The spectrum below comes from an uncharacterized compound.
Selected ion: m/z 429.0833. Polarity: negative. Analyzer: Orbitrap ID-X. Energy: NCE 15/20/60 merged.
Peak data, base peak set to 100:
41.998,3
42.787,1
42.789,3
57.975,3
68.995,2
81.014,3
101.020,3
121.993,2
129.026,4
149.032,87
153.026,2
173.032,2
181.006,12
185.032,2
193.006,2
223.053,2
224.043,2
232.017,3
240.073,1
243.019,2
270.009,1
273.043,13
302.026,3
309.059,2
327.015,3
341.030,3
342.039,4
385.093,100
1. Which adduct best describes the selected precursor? [M-H]-
2. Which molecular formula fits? C17H17F3N4O4S
3. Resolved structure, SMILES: Cc1[nH]nc(C(F)(F)F)c1Cc1sc2c(c1C(=O)O)c(=O)n(C)c(=O)n2C(C)C
